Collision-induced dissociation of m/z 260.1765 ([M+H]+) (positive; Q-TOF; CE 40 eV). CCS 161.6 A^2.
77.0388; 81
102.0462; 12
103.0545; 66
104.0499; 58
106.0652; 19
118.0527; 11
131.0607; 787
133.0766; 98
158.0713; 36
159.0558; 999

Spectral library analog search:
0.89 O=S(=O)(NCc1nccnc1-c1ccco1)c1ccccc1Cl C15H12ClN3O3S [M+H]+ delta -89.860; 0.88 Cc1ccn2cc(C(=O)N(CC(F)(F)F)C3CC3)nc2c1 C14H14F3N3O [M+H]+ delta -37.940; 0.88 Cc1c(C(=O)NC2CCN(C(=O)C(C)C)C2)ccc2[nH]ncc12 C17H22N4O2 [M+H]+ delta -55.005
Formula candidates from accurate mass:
C15H21N3O (+2.9 ppm), C10H21F4N3 (+8.0 ppm), C8H18FN9 (+8.9 ppm); 6 CHNOPSFCl formulas within 10 ppm
Candidate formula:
C15H21N3O
Main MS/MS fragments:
159.0558 C9H7N2O+, 133.0766 C8H9N2+, 131.0607 C8H7N2+
Any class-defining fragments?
77.0388 = phenyl
Tentative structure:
CCCN(CCC)C(=O)c1ccc2[nH]ncc2c1C
